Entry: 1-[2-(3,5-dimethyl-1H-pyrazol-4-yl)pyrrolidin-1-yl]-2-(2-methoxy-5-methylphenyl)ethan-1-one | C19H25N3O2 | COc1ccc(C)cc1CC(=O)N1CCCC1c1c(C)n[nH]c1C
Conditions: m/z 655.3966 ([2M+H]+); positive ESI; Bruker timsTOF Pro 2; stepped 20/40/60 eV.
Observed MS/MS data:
70.0662 17 C4H8N+
135.0811 10 C9H11O+
149.1080 11 C9H13N2+
166.1346 16 C9H16N3+
232.1340 15 C14H18NO2+
328.2026 100 C19H26N3O2+
Collision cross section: 246.2
